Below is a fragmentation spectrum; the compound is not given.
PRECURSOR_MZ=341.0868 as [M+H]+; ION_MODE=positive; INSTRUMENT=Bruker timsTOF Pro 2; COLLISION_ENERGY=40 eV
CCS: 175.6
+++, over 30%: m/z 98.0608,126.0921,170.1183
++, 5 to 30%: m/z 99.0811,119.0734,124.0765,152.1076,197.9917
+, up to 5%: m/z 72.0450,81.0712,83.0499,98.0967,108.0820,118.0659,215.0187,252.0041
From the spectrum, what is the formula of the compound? C15H21BrN2O2. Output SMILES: CC1OCCCC1C(=O)NCCNc1cccc(Br)c1. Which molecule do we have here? N-{2-[(3-bromophenyl)amino]ethyl}-2-methyloxane-3-carboxamide.
